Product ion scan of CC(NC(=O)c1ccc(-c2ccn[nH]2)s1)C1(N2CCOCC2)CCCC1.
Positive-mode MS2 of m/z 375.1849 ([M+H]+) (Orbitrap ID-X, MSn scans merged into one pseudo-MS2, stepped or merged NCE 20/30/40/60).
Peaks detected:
- s, above 30% of base peak: 177.0117 / 151.0323 / 121.0106 / 105.0447 / 51.0229
- m, 5-30%: 288.1167 / 194.0382 / 149.0167 / 124.0215 / 122.0058 / 97.0106 / 95.0855 / 95.0491 / 94.9949 / 80.0494 / 77.0385 / 68.9793 / 67.0542 / 55.0542 / 44.9794
